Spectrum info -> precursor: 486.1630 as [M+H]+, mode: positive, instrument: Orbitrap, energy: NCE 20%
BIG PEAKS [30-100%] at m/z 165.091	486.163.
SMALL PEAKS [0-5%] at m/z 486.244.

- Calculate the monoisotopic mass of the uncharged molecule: 485.1562
- Best-fit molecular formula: C25H22F3N3O4
- Determine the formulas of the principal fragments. 165.091 C10H13O2+
- Please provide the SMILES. c1(CCn2c(=O)c3ncccc3n(Cc3cccc(C(F)(F)F)c3)c2=O)ccc(OC)c(OC)c1
